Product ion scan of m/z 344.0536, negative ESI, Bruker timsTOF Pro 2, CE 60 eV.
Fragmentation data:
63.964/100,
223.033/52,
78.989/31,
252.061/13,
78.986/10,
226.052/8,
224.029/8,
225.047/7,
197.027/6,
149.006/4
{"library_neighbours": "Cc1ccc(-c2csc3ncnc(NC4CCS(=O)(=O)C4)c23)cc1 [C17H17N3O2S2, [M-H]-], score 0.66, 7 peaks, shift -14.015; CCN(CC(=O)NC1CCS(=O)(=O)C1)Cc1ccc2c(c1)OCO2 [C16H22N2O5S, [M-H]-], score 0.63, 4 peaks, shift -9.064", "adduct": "[M-H]-", "candidate_formulas": "C16H15N3O2S2 (+0.9 ppm), C10H12ClF4N5O2 (-2.0 ppm), C16H10ClF2N5 (+4.6 ppm), C16H12FN3O3S (+7.3 ppm); 104 CHNOPSFCl formulas within 10 ppm", "formula": "C16H15N3O2S2", "fragments": "252.061 C14H10N3S-; 224.029 C12H6N3S-; 223.033 C13H7N2S-; 78.986 CH3O2S-; 63.964 O2S-", "smiles": "O=S1(=O)CCC(Nc2ncnc3scc(-c4ccccc4)c23)C1"}
